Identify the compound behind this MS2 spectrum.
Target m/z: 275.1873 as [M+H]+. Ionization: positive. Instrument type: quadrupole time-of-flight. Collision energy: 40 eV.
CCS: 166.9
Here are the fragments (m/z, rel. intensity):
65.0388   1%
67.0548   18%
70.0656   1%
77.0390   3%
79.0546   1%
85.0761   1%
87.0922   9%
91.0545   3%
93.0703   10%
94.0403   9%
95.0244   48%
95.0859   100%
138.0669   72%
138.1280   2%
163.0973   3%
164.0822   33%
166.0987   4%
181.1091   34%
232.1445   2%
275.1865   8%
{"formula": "C15H22N4O", "smiles": "O=C(c1cc[nH]n1)N1CCN(C2CC3CCC2C3)CC1"}
